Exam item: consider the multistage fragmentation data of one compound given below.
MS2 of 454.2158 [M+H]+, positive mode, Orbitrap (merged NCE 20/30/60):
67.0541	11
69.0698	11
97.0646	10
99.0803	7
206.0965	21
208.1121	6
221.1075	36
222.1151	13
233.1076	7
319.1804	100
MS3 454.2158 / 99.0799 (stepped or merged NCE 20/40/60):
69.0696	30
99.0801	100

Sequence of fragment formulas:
C25H32N3O3S+, minus C19H21N3O2S gives C6H11O+
MolecularFormula: C25H31N3O3S
Proposed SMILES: O=S1(=O)CCN(Cc2cc(NCC3CCOCC3)c3[nH]c(-c4ccccc4)cc3c2)CC1
